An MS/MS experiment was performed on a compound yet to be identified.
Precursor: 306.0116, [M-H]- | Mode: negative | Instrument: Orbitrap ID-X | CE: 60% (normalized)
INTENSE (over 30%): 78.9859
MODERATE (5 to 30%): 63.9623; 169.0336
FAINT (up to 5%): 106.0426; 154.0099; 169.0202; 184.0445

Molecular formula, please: C10H13NO6S2. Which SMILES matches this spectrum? Cc1ccc(S(C)(=O)=O)cc1S(=O)(=O)NCC(=O)O.
